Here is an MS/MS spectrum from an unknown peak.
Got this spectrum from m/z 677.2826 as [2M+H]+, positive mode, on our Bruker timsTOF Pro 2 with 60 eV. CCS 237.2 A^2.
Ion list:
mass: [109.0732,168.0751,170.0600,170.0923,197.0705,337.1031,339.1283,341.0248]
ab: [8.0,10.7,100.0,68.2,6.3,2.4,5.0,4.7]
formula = C18H18N4O3
smiles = N#Cc1cccc(C2CC2C(=O)N2CCC(c3n[nH]c(=O)o3)CC2)c1
